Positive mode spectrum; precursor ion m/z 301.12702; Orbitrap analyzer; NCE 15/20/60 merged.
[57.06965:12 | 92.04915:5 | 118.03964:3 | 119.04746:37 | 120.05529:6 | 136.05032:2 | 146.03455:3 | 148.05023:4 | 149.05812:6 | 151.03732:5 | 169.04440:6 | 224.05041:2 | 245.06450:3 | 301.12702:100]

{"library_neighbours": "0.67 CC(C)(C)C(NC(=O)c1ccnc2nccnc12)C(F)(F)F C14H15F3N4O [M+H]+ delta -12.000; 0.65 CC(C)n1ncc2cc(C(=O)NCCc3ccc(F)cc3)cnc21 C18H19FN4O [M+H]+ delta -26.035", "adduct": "[M+H]+", "formula": "C13H15F3N4O", "smiles": "CC(C)(C)C(NC(=O)c1ccnc2[nH]ncc12)C(F)(F)F"}
